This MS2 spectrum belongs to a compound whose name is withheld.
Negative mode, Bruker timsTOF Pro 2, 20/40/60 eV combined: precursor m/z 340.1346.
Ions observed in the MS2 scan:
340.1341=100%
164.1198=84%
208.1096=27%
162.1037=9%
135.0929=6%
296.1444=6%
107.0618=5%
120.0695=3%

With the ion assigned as [M-H]-, the free molecule has mass 340.1346 + 1.0073 = 341.1419.
Accurate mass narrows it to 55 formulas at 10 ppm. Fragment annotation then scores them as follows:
C10H18F3N7O3 -1.3 ppm, 100%
C13H17F2N7O2 +2.0 ppm, 100%
C15H23N3O4S +2.8 ppm, 100%
C15H23N3O4S and C10H18F3N7O3 explain the fragments about equally well. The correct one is C15H23N3O4S (+2.8 ppm, RDBE 6).
Reading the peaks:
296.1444 C14H22N3O2S-, loss of carbon dioxide (CO2)
208.1096 C10H14N3O2-, loss of C5H8O2S
164.1198 C9H14N3-, loss of C6H8O4S
162.1037 C9H12N3-, loss of C6H10O4S
135.0929 C8H11N2-, loss of C7H11NO4S
107.0618 C6H7N2-, loss of C9H15NO4S
Fragment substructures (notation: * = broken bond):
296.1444 *c1[nH]c(C2CCN(S(=O)(=O)CC3CCC3)CC2)nc1C
208.1096 *N1CCC(c2nc(C)c(C(=O)O)[nH]2)CC1
164.1198 *c1[nH]c(C2CCN(*)CC2)nc1C
162.1037 *c1[nH]c(C2CCN(*)CC2)nc1C
Structure: Cc1nc(C2CCN(S(=O)(=O)CC3CCC3)CC2)[nH]c1C(=O)O (C15H23N3O4S).
